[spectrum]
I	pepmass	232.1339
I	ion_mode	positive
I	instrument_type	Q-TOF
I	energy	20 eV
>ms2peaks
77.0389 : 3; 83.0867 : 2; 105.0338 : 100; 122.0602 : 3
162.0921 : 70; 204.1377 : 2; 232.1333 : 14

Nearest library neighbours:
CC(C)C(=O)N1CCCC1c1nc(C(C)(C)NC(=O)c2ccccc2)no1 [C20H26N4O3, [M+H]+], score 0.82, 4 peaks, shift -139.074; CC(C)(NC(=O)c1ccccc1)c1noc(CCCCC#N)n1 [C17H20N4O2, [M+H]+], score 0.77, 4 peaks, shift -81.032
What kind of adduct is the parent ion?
[M+H-H2O]+
Determine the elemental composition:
C14H19NO3
Ring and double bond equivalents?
6
Canonical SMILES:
CC(C)(NC(=O)c1ccccc1)C(C)(C)C(=O)O
Record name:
2,2,3-trimethyl-3-(phenylformamido)butanoic acid
